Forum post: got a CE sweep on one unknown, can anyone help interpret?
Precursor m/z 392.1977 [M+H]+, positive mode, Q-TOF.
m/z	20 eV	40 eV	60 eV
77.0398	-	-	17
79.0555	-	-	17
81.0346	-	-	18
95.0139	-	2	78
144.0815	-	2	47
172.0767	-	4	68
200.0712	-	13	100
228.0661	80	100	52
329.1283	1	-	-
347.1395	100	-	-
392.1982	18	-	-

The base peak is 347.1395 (C21H19N2O3+) when the collision energy is low and 200.0712 (C12H10NO2+) when it is high.
Formula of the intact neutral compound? C23H25N3O3. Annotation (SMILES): Cc1ccc(C(=O)NCC(c2ccccc2)N(C)C)cc1NC(=O)c1ccco1.
